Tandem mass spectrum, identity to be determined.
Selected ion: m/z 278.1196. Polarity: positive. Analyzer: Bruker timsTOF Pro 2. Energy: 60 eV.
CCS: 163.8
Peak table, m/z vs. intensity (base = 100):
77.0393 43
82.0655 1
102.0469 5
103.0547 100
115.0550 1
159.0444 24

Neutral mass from [M+H]+: 278.1196 - 1.0073 = 277.1123 Da.
22 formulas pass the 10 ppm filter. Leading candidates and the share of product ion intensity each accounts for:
C15H16FNO3 +3.3 ppm, 100%
C15H19NO2S -4.8 ppm, 100%
C11H15N7S +4.9 ppm, 100%
C18H15NO2 +7.4 ppm, 100%
C11H15N7S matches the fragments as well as C15H16FNO3; still, the formula is C15H16FNO3 (+3.3 ppm, RDBE 8).
Working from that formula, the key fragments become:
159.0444 C10H7O2+, loss of C5H10FNO
103.0547 C8H7+, loss of C7H10FNO3
102.0469 C8H6+, loss of C7H11FNO3
Fragmentation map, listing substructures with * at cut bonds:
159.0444 *C(=O)c1cc2cc(C)ccc2o1
The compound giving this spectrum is [(2S,4S)-4-fluoro-1-(5-methyl-1-benzofuran-2-carbonyl)pyrrolidin-2-yl]methanol, C15H16FNO3, SMILES Cc1ccc2oc(C(=O)N3CC(F)CC3CO)cc2c1.
